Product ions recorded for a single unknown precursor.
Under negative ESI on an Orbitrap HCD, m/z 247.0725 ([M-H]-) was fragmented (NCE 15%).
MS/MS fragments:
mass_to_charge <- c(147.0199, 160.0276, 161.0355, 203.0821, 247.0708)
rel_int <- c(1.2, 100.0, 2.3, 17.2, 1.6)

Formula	C12H12N2O4
Smiles	CC(C)C(C(=O)O)N1C(=O)c2ccncc2C1=O
